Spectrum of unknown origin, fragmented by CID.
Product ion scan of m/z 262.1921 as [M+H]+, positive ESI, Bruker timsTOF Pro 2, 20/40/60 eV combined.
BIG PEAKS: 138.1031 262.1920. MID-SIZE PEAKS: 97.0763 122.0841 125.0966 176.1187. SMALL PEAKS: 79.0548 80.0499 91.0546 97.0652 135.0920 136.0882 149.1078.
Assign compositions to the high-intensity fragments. 176.1187 C10H14N3+, 138.1031 C7H12N3+, 125.0966 C8H13O+. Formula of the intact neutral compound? C15H23N3O. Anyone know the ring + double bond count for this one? 6. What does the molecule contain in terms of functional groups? aniline nitrogen; pyrimidine. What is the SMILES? Cc1cc(N(C)C2C3CCOC3C2(C)C)nc(C)n1. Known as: N-{7,7-dimethyl-2-oxabicyclo[3.2.0]heptan-6-yl}-N,2,6-trimethylpyrimidin-4-amine.
